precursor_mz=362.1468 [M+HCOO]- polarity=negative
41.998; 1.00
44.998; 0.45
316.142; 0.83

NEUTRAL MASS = 317.1488
FORMULA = C15H19N5O3
FRAGMENTS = 316.142 C15H18N5O3-, 41.998 CNO-
NAME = 3-[2-(MORPHOLIN-4-YL)PYRIDIN-4-YL]-N-(PROPAN-2-YL)-1,2,4-OXADIAZOLE-5-CARBOXAMIDE
SMILES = c1c(-c2noc(C(=O)NC(C)C)n2)ccnc1N1CCOCC1
INSTRUMENT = Orbitrap ID-X
COLLISION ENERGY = NCE 15
